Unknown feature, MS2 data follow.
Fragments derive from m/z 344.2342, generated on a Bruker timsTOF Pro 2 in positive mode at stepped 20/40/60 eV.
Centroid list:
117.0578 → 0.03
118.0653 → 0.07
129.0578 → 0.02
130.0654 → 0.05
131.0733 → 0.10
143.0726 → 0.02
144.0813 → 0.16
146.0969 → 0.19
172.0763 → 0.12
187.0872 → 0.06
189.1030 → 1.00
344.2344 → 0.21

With [M+H]+ as the ion type, we get M = 344.2342 - 1.0073 = 343.2269.
For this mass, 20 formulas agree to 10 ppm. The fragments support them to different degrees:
C11H31FN7O2P +2.4 ppm, 57%
C20H29N3O2 +2.8 ppm, 99%
C15H30ClN7 +5.2 ppm, 55%
Consensus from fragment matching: C20H29N3O2 (+2.8 ppm error, RDBE 8).
Given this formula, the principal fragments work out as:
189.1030 C11H13N2O+, loss of C9H17NO
187.0872 C11H11N2O+, loss of C9H19NO
172.0763 C11H10NO+, loss of C9H20N2O
146.0969 C10H12N+, loss of C10H18N2O2
144.0813 C10H10N+, loss of C10H20N2O2
131.0733 C9H9N+, loss of C11H21N2O2
130.0654 C9H8N+, loss of C11H22N2O2
118.0653 C8H8N+, loss of C12H22N2O2
Putative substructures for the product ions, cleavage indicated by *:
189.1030 *CN1CCCc2c(C(N)=O)cccc21
187.0872 *CN1CCCc2c(C(N)=O)cccc21
146.0969 *CN1CCCc2c(*)cccc21
144.0813 *CN1CCCc2c(*)cccc21
Compound: CC1CCC(N(C)C(=O)CN2CCCc3c(C(N)=O)cccc32)CC1; Formula: C20H29N3O2
